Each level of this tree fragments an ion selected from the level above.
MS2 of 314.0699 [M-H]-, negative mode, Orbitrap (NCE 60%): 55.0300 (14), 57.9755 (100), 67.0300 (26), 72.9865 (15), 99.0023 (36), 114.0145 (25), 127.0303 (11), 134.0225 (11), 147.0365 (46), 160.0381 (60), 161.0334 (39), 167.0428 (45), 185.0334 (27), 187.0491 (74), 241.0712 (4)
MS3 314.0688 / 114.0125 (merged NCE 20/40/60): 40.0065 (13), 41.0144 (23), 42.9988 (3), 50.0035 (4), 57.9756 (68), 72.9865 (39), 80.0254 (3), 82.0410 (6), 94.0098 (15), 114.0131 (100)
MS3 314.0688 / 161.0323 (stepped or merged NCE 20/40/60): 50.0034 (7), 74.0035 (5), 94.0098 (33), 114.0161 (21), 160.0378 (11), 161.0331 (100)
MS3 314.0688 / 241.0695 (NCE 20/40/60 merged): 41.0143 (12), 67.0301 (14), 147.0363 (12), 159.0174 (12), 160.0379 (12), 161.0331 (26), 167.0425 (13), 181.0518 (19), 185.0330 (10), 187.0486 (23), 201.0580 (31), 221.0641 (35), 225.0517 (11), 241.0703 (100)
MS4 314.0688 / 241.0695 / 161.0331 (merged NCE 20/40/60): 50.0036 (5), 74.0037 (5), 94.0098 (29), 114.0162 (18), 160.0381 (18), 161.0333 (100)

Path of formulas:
C12H11F3N5S-, minus C9H7F3N2 gives C3H4N3S-
C12H11F3N5S-, minus C6H7N3S gives C6H4F3N2-
FORMULA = C12H12F3N5S
SMILES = Cc1nnc(N2CC(Nc3ccc(C(F)(F)F)cn3)C2)s1
NAME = N-[1-(5-Methyl-1,3,4-thiadiazol-2-yl)azetidin-3-yl]-5-(trifluoromethyl)pyridin-2-amine
